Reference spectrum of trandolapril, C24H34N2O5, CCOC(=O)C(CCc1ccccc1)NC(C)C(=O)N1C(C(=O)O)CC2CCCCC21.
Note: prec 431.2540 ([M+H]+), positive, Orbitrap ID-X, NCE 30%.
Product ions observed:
Peak m/z	Int.
117.070	0.02
130.086	0.11
134.096	0.04
160.112	0.06
170.118	0.14
234.149	1.00
